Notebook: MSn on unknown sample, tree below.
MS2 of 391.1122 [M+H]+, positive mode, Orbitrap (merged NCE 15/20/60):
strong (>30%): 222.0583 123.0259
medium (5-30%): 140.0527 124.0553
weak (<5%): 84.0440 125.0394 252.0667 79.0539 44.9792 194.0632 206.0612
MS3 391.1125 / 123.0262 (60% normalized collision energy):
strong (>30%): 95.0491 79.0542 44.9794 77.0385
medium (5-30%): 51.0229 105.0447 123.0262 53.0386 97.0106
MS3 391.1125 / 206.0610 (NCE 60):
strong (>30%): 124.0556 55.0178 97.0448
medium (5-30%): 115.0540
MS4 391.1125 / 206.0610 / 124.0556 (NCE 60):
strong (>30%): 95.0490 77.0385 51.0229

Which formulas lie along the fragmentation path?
C19H20FN2O4S+, minus C12H13FN2O4 gives C7H7S+
C19H20FN2O4S+, minus C8H11NO2S gives C11H9FNO2+, minus C4H2O2 gives C7H7FN+
{"formula": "C19H19FN2O4S", "smiles": "O=C(CCC(=O)N1CCc2sccc2C1)NC(C(=O)O)c1ccccc1F"}
